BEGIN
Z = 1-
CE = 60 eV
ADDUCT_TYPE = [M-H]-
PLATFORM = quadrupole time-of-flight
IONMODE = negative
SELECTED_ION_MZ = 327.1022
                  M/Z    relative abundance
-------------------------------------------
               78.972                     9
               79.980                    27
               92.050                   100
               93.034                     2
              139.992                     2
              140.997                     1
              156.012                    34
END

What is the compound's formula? C14H20N2O5S. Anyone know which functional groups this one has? carboxylic acid, amide, sulfonamide, benzene ring. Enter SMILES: CC(C)CC(CNC(=O)c1ccc(S(N)(=O)=O)cc1)C(=O)O.
